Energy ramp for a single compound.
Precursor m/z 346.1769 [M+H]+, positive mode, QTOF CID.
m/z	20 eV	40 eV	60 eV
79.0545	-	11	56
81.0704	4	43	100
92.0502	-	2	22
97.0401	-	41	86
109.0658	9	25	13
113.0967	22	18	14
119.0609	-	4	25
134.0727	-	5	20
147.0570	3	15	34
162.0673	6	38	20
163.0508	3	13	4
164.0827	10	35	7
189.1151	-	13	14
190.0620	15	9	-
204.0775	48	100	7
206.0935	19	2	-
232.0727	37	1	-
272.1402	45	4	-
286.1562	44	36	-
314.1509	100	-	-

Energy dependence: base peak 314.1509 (C17H20N3O3+) at low CE -> 81.0704 (C6H9+) at high CE.
fragments: 314.1509 C17H20N3O3+; 286.1562 C16H20N3O2+; 272.1402 C15H18N3O2+; 232.0727 C11H10N3O3+; 206.0935 C10H12N3O2+; 204.0775 C10H10N3O2+; 190.0620 C9H8N3O2+; 189.1151 C12H15NO+
formula: C18H23N3O4
smiles: C1CCCCC1(OC)C(=O)Nc1ccc(OCc2noc(C)n2)cc1
